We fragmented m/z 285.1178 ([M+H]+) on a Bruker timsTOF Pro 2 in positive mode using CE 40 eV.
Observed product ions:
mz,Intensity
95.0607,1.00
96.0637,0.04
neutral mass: 284.1096
precursor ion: C15H17N4S+
fragments: 95.0607 C5H7N2+
formula: C15H16N4S
smiles: C=CCn1c(SCc2nccn2C)nc2ccccc21
name: 2-{[(1-methyl-1H-imidazol-2-yl)methyl]sulfanyl}-1-(prop-2-en-1-yl)-1H-1,3-benzodiazole
